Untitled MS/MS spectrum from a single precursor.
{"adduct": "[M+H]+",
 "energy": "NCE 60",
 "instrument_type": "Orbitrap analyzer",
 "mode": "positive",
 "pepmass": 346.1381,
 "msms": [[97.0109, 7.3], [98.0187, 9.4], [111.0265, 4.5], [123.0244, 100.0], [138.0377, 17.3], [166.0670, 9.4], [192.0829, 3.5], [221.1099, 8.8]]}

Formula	C18H20FN3OS
Groups	amide, tertiary amine, benzene ring, piperazine, thiazole, aryl fluoride
Smiles	O=C(c1ccc(F)cc1)N1CCN(Cc2nc(C3CC3)cs2)CC1
